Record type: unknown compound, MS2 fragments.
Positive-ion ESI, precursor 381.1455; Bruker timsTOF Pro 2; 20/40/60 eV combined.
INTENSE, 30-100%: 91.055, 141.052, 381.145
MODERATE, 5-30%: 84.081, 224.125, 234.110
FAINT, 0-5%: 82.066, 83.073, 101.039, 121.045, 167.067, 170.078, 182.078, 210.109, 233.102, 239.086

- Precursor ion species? [M+H]+
- Provide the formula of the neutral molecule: C19H22F2N2O2S
- In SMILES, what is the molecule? O=S(=O)(Nc1ccccc1)C1CCCN(Cc2ccc(C(F)F)cc2)C1
